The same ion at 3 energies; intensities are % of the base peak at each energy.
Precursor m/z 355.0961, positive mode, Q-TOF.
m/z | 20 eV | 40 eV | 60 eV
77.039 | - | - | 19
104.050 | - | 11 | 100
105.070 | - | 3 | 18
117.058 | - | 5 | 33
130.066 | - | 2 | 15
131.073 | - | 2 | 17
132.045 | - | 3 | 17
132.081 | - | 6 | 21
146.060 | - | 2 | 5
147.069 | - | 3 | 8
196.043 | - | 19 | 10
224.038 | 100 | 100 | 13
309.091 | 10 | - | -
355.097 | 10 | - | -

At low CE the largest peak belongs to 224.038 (C10H10NO3S+); by high CE, 104.050 (C7H6N+) is largest.
1. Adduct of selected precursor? [M+H]+
2. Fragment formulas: 309.091 C14H17N2O4S+; 224.038 C10H10NO3S+; 196.043 C9H10NO2S+; 132.081 C9H10N+; 132.045 C8H6NO+; 131.073 C9H9N+; 130.066 C9H8N+; 117.058 C8H7N+
3. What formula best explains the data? C15H18N2O6S
4. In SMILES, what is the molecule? O=C(O)C1COCCN1C(=O)c1cccc(N2CCCS2(=O)=O)c1
